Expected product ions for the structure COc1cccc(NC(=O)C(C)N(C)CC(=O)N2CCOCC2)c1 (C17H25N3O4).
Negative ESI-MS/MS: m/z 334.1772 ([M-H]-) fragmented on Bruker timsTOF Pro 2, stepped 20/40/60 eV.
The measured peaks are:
122.061:999[C7H8NO-] 107.038:625[C6H5NO-] 334.178:595[C17H24N3O4-] 247.108:111[C13H15N2O3-] 219.114:106[C12H15N2O2-] 162.055:87[C9H8NO2-] 178.087:45[C10H12NO2-]
